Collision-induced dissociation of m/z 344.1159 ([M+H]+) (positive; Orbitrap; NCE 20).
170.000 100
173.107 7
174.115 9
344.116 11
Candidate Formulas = C17H18N3O3P (+0.1 ppm), C18H18ClN3O2 (-0.4 ppm), C9H20ClFN7O2P (-0.7 ppm), C10H15FN9O2P (+4.6 ppm), C16H17N5O2S (-4.9 ppm); 31 CHNOPSFCl formulas within 5 ppm
Formula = C18H18ClN3O2
Fragments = 174.115 C11H14N2+, 173.107 C11H13N2+, 170.000 C7H5ClNO2+
Groups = amide; methoxy; aniline nitrogen; benzene ring; pyridine; aryl chloride
Smiles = COc1ncc(C(=O)N2CCN(C3CC3)c3ccccc32)cc1Cl
